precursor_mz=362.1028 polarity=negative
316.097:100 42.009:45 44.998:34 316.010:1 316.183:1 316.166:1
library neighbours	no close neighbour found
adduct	[M+HCOO]-
neutral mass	317.1043
formula	C15H16ClN5O
fragments	316.097 C15H15ClN5O-
neutral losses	CH2O2 (formic acid from the adduct) to 316.097
groups	benzene ring; furan; aryl chloride
smiles	CCCn1nnnc1NCc1ccc(-c2ccccc2Cl)o1
instrument	Orbitrap ID-X
collision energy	NCE 20%
